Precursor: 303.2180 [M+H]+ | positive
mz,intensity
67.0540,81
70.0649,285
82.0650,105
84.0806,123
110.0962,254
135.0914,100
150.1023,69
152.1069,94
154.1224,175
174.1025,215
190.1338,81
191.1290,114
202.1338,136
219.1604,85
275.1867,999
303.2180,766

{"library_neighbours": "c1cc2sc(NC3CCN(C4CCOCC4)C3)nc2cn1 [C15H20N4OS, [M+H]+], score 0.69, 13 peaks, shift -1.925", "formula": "C17H26N4O", "precursor_ion": "C17H27N4O+", "fragments": "275.1867 C15H23N4O+; 174.1025 C10H12N3+; 154.1224 C9H16NO+; 110.0962 C7H12N+; 70.0649 C4H8N+", "groups": "tertiary amine; pyrrolidine; pyrimidine", "smiles": "c1nc(NC2CCN(C3CCOCC3)C2)cc(C2CCC2)n1", "instrument": "Orbitrap ID-X", "collision_energy": "45% (normalized)"}
